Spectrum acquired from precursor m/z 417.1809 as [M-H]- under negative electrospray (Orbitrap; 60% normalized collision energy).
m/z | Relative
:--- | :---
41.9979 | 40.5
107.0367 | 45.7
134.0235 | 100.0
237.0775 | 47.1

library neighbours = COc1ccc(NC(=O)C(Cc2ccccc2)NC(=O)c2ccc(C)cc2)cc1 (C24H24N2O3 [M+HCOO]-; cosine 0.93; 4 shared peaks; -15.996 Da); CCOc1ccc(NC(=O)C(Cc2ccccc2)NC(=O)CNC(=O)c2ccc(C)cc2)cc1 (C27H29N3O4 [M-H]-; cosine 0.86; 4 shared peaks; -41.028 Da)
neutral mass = 418.1893
formula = C25H26N2O4
fragments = 237.0775 C15H11NO2-, 134.0235 C7H4NO2-, 107.0367 C6H5NO-
groups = amide, methoxy, benzene ring
smiles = CCOc1ccc(NC(=O)C(Cc2ccccc2)NC(=O)c2ccc(OC)cc2)cc1
